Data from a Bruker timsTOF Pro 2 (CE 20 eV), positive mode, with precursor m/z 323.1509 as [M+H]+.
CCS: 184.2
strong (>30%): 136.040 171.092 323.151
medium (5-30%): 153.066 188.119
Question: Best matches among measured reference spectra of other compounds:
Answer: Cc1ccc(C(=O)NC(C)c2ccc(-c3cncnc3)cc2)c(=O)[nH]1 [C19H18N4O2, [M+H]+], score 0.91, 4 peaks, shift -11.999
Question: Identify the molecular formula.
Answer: C18H18N4O2
Question: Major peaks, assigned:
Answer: 188.119 C11H14N3+; 171.092 C11H11N2+; 153.066 C7H9N2O2+; 136.040 C7H6NO2+
Question: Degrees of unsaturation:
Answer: 12
Question: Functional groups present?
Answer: amide; benzene ring; pyridine; imidazole
Question: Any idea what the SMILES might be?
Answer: Cc1ccc(C(=O)NC(C)c2cccc(-n3ccnc3)c2)c(=O)[nH]1
